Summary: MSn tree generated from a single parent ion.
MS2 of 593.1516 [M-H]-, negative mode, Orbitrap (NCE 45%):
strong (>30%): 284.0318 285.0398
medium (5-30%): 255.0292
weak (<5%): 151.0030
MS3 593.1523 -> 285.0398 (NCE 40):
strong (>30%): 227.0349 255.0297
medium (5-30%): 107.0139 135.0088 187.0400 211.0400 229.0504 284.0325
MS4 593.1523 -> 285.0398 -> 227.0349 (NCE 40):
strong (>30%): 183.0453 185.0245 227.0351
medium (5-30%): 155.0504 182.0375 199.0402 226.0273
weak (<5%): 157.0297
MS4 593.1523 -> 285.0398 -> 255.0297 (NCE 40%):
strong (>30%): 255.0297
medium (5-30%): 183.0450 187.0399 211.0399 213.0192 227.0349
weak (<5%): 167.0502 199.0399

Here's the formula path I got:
C27H29O15- -(C12H20O9)-> C15H9O6- -(C2H2O2)-> C13H7O4-
C27H29O15- -(C12H20O9)-> C15H9O6- -(CH2O)-> C14H7O5-
Formula: C27H30O15
Smiles: CC1OC(OCC2OC(Oc3c(-c4ccc(O)cc4)oc4cc(O)cc(O)c4c3=O)C(O)C(O)C2O)C(O)C(O)C1O
Name: Kaempferol 3-robinobioside
